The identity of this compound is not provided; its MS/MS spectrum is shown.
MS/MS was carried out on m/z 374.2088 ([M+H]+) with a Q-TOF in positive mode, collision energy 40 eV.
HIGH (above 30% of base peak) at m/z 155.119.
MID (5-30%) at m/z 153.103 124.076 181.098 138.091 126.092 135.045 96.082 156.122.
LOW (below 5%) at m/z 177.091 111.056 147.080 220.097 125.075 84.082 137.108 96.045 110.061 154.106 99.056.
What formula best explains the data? C20H27N3O4. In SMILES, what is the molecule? CN1CC2C(CCCN2C(=O)NCC(C)(C)c2ccc3c(c2)OCO3)C1=O.
